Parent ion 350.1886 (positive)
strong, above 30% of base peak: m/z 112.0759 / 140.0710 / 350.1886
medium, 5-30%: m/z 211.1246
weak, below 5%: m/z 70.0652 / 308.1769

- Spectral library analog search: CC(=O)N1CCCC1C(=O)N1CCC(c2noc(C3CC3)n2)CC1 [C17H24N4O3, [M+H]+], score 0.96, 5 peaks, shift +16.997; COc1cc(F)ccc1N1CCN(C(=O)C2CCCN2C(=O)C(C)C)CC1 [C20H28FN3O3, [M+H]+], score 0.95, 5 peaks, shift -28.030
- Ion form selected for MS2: [M+H]+
- Which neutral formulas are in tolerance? C19H28NO3P (+1.8 ppm), C18H24FN3O3 (+3.3 ppm), C26H23N (-4.9 ppm), C16H24ClN7 (+9.0 ppm); 38 CHNOPSFCl formulas within 10 ppm
- Formula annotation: C18H24FN3O3
- Identify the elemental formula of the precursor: C18H25FN3O3+
- Output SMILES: COc1cc(F)ccc1N1CCN(C(=O)C2CCCN2C(C)=O)CC1
- Proposed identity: 1-{2-[4-(4-fluoro-2-methoxyphenyl)piperazine-1-carbonyl]pyrrolidin-1-yl}ethan-1-one
- MS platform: Bruker timsTOF Pro 2
- Which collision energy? 20 eV
